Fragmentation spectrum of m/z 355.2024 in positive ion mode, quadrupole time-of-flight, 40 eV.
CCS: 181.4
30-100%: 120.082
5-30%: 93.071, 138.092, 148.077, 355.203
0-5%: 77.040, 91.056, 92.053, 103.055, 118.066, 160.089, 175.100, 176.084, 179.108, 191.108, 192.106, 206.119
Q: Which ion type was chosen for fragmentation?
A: [M+H]+
Q: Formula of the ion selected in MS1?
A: C21H27N2O3+
Q: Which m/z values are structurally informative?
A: 91.056 = benzyl/tropylium; 77.040 = phenyl
Q: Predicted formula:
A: C21H26N2O3
Q: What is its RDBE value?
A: 10
Q: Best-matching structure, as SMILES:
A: c1cc(C(=O)N2CCc3cc(OC)c(OC)cc3CC2)ncc1C(C)C
